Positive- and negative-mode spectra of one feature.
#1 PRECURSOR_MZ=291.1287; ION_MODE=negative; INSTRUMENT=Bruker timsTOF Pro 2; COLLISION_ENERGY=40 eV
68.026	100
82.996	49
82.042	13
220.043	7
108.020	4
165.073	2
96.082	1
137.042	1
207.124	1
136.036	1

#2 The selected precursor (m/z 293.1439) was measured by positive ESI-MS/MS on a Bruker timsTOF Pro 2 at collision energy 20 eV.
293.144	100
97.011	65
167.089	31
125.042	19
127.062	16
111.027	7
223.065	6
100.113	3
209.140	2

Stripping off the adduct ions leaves 292.1360 from 291.1287 as [M-H]-, 292.1366 from 293.1439 as [M+H]+.
formula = C14H20N4OS
fragments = from the [M-H]- precursor, 220.043 C9H8N4OS-; 108.020 C4H2N3O-; 82.996 C4H3S-; 82.042 C3H4N3-; 68.026 C2H2N3-
smiles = CCC(CC)C(NC(=O)Cn1cncn1)c1cccs1
name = N-[2-ethyl-1-(thiophen-2-yl)butyl]-2-(1H-1,2,4-triazol-1-yl)acetamide
